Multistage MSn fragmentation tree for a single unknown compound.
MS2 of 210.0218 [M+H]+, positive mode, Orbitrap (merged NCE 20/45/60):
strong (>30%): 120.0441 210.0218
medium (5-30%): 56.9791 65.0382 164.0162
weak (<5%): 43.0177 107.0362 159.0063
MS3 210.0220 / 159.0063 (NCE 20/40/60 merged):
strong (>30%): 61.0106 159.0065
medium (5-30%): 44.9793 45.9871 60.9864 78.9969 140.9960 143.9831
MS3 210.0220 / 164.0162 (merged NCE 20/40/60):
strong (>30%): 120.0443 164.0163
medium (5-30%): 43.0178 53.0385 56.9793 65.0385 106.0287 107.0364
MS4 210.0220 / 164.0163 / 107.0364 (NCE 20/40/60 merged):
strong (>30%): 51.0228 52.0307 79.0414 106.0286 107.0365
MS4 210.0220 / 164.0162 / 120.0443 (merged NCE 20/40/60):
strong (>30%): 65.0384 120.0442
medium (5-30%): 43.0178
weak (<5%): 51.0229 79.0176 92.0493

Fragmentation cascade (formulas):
C9H8NO3S+, minus CH2O2 gives C8H6NOS+, minus CS gives C7H6NO+
1. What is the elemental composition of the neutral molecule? C9H7NO3S
2. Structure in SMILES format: c1(-c2nc(C(=O)O)cs2)ccc(C)o1
